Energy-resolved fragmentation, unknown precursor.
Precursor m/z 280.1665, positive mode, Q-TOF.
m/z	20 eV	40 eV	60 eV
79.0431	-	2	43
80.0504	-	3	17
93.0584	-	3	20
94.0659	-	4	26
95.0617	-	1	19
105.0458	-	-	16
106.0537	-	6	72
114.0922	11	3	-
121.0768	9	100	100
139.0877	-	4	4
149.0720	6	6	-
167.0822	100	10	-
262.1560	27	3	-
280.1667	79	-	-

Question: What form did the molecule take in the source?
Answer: [M+H]+
Question: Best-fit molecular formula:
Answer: C14H21N3O3
Question: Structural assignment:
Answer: COC1CC(CO)N(C(=O)c2cc(N(C)C)ccn2)C1
